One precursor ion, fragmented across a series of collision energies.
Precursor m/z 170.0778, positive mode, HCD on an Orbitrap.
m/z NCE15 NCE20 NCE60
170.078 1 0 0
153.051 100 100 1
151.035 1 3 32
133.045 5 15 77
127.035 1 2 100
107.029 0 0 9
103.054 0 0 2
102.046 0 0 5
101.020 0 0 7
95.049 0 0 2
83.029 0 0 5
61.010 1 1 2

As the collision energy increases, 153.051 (C9H7F2+) gives way to 127.035 (C7H5F2+) as the dominant ion.
Precursor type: [M+H]+. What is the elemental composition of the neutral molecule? C9H9F2N. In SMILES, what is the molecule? NC1CC1c1ccc(F)c(F)c1.
